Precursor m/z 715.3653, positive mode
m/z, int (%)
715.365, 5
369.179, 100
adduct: [2M+Na]+
formula: C19H26N2O4
precursor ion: C38H52N4NaO8+
fragments: 369.179 C19H26N2NaO4+
instrument: Bruker timsTOF Pro 2
collision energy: 20 eV
ccs: 271.6
